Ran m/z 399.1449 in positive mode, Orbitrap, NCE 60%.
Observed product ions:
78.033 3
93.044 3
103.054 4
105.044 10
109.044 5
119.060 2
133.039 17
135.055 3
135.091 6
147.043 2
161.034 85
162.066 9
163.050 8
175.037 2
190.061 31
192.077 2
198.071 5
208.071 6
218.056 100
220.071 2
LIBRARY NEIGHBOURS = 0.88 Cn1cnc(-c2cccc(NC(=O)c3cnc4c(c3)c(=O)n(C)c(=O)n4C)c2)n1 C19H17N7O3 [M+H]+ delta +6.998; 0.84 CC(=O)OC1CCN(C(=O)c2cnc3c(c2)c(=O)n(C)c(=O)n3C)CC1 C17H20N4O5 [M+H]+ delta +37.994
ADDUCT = [M+H]+
FORMULA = C20H19FN4O4
PRECURSOR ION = C20H20FN4O4+
SMILES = Cn1c(=O)c2cc(C(=O)N3CCOC(c4ccccc4F)C3)cnc2n(C)c1=O
